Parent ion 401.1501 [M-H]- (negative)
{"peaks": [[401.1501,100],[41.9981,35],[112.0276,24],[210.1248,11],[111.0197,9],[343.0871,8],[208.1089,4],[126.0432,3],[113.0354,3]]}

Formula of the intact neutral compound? C19H23ClN6O2
Fragment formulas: 210.1248 C10H16N3O2-; 208.1089 C10H14N3O2-; 113.0354 C4H5N2O2-; 111.0197 C4H3N2O2-; 41.9981 CNO-
Give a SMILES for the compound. Cn1c(CN2CCC(C3(C)NC(=O)NC3=O)CC2)nnc1-c1ccc(Cl)cc1
Instrument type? Orbitrap ID-X
Which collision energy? NCE 20/45/60 merged
